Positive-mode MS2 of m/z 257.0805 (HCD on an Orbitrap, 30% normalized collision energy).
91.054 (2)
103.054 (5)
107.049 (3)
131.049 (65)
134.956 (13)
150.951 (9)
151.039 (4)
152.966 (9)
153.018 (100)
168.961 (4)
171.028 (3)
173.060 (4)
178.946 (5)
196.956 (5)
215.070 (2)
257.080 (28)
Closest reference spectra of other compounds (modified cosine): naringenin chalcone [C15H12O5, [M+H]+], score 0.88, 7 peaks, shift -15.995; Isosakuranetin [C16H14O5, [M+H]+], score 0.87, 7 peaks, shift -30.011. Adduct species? [M+H]+. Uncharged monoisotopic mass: 256.0736. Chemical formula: C15H12O4. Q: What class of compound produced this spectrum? Linear 1,3-diarylpropanoids. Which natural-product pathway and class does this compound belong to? Shikimates and Phenylpropanoids; Flavonoids. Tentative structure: O=C(C=Cc1ccccc1)c1c(O)cc(O)cc1O. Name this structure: Pinocembrin chalcone.
